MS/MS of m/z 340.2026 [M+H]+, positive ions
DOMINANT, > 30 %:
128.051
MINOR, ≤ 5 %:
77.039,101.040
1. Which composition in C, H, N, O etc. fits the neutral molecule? C20H25N3O2
2. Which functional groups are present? amide; tertiary amine; benzene ring; pyridine; piperidine; morpholine
3. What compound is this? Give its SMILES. CC1CN(C2CCN(C(=O)c3nccc4ccccc34)CC2)CCO1
4. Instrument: Bruker timsTOF Pro 2
5. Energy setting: 60 eV
6. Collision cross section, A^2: 176.3
